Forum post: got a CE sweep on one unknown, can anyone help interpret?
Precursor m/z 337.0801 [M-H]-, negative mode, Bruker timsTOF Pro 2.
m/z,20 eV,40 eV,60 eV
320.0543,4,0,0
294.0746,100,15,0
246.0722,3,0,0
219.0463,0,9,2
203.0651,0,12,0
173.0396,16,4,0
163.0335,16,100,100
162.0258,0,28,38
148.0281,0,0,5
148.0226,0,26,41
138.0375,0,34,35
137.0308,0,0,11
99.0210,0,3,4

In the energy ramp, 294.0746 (C13H16N3OS2-) starts as the base peak and 163.0335 (C8H7N2S-) ends as it.
1. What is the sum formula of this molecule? C14H18N4O2S2
2. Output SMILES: CSCCC(NC(N)=O)C(=O)Nc1nc2c(C)cccc2s1
